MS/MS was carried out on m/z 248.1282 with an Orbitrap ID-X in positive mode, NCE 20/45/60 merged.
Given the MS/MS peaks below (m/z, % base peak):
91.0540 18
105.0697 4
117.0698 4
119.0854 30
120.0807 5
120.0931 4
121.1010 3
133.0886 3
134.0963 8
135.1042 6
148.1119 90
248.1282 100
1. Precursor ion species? [M+H]+
2. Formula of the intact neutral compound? C14H17NO3
3. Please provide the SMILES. Cc1cc(C)cc(C)c1N1CC(C(=O)O)CC1=O
